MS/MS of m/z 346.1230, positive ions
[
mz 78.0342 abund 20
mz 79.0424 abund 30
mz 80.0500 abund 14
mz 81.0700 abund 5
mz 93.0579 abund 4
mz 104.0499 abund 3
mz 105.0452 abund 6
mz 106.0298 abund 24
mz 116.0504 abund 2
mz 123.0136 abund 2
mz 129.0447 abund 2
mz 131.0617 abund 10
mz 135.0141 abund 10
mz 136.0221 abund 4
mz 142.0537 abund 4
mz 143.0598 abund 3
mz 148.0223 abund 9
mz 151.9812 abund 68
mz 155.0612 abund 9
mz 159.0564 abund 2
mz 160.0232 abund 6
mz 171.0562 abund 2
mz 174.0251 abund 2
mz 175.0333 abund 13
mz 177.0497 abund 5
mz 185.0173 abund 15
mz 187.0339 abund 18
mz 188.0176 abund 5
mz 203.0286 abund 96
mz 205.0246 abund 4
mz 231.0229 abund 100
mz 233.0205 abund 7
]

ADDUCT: [M+H]+
FORMULA: C17H19N3O3S
GROUPS: amide, pyridine, thiophene
NAME: N-(2-{[(oxan-2-yl)methyl]carbamoyl}thiophen-3-yl)pyridine-4-carboxamide
SMILES: O=C(Nc1ccsc1C(=O)NCC1CCCCO1)c1ccncc1
INSTRUMENT: Bruker timsTOF Pro 2
COLLISION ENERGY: 60 eV
CCS: 194.6
